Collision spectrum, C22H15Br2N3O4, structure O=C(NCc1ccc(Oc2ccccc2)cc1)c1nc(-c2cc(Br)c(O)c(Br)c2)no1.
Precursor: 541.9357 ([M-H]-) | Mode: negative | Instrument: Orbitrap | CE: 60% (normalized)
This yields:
# LARGE (30-100%)
287.8531 78.9188 [Br-]
# MEDIUM (5-30%)
288.8609 [C7H3Br2N2O-] 180.9406
# SMALL (0-5%)
207.9274 [C7HBrN2O-] 119.0251
